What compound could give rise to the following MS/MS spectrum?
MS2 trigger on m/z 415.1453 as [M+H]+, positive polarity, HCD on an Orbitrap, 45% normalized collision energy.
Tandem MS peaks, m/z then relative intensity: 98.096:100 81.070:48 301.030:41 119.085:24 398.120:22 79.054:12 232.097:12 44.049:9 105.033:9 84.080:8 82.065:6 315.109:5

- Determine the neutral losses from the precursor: H3N (ammonia) to 398.120
- Which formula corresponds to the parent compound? C17H20F6N2O3
- What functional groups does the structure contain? amide, secondary amine, benzene ring, piperidine, trifluoromethyl
- Report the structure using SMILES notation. O=C(NCC1CCCCN1)c1cc(OCC(F)(F)F)ccc1OCC(F)(F)F
- Name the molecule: flecainide
